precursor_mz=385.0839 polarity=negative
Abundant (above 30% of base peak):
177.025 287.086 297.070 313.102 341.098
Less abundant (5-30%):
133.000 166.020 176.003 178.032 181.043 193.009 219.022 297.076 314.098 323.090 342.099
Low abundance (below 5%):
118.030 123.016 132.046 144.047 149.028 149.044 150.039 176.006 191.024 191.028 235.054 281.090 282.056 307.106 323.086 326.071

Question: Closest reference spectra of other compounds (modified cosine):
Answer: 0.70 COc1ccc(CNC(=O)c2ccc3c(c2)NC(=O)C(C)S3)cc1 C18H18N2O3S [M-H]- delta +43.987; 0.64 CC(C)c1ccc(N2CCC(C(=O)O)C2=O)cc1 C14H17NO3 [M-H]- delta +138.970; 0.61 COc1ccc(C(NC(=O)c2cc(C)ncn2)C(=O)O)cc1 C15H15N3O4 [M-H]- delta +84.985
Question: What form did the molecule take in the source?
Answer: [M-H]-
Question: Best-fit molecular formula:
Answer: C19H18N2O5S
Question: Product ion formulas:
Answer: 341.098 C18H17N2O3S-; 313.102 C17H17N2O2S-; 297.070 C16H13N2O2S-; 287.086 C15H15N2O2S-; 177.025 C9H7NOS-
Question: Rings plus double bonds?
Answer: 12
Question: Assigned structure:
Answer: OC(=O)c1cc(CNC(=O)c2ccc3c(c2)NC(=O)C(C)S3)ccc1OC
Question: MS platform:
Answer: Bruker timsTOF Pro 2
Question: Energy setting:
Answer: 40 eV
Question: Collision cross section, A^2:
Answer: 190.1
